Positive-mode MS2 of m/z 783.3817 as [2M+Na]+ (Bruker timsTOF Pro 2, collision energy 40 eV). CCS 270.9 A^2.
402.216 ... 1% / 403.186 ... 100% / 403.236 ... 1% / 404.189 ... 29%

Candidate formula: C20H24N6O2. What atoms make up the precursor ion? C40H48N12NaO4+. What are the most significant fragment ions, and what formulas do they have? 403.186 C20H24N6NaO2+. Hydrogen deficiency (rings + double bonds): 12.
